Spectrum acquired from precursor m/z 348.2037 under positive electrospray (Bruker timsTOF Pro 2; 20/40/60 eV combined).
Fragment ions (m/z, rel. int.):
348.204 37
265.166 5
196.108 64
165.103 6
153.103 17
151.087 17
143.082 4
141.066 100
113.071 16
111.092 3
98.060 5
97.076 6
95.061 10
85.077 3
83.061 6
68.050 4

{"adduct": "[M+H]+", "neutral_mass": "347.1957", "precursor_ion": "C17H26N5O3+", "fragments": "196.108 C9H14N3O2+, 165.103 C9H13N2O+, 153.103 C8H13N2O+, 151.087 C8H11N2O+, 141.066 C6H9N2O2+, 113.071 C5H9N2O+, 95.061 C5H7N2+, 83.061 C4H7N2+", "formula": "C17H25N5O3", "rdbe": "8", "groups": "tertiary amine, pyrazole", "smiles": "CCc1noc(COC2CN(CC3CCOC3c3ccnn3C)C2)n1"}
